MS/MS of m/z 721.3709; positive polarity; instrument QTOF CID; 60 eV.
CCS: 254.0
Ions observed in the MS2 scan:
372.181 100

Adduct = [2M+Na]+
Formula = C20H23N5O
